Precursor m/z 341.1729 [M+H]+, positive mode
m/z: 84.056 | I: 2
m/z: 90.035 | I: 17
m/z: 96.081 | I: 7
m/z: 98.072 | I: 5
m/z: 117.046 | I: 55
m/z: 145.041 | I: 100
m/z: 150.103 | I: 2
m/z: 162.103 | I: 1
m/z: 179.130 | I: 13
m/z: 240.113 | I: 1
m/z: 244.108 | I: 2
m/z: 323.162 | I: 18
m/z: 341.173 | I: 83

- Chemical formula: C17H20N6O2
- Neutral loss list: H2O (water) to 323.162
- What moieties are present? amide; alcohol; benzene ring; piperidine; pyrazole
- Putative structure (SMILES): Cn1cnnc1CC1(O)CCCN(C(=O)c2cccc3[nH]ncc23)C1
- MS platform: Bruker timsTOF Pro 2
- CE: 20/40/60 eV combined
- Collision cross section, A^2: 179.1
